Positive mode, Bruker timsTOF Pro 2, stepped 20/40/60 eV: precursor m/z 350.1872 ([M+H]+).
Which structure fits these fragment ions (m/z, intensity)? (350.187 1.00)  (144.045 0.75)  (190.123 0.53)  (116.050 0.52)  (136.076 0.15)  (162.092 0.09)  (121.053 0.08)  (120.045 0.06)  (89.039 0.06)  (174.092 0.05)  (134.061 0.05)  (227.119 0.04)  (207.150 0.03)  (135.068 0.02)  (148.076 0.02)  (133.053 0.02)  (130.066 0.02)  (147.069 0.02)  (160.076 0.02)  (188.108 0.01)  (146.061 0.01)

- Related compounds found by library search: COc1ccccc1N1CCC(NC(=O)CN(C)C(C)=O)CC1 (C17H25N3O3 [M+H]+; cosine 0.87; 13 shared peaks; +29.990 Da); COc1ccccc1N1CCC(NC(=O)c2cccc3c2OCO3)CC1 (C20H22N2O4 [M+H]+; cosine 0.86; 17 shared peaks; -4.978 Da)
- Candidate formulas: C15H29Cl2N5 (-0.2 ppm), C13H25ClFN7O (+1.7 ppm), C21H23N3O2 (+2.6 ppm), C16H21F2N7 (-7.8 ppm), C26H23N (-9.0 ppm); 38 CHNOPSFCl formulas within 10 ppm
- Which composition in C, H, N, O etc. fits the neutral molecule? C21H23N3O2
- How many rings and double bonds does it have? 12
- Structure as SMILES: COc1ccccc1N1CCC(NC(=O)c2cccc3cc[nH]c23)CC1
